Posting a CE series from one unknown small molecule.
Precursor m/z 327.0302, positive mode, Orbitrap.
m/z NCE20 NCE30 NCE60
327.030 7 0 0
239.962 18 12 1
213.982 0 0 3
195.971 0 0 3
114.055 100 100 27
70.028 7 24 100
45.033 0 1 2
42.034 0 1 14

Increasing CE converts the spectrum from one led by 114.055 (C5H8NO2+) to one led by 70.028 (C3H4NO+).
Adduct	[M+H]+
Fragments	239.962 C10H4Cl2NO2+; 114.055 C5H8NO2+; 70.028 C3H4NO+; 42.034 C2H4N+
Formula	C14H12Cl2N2O3
Smiles	O=C(Oc1c(Cl)cc(Cl)c2cccnc12)N1CCOCC1
Name	5,7-dichloroquinolin-8-yl morpholine-4-carboxylate
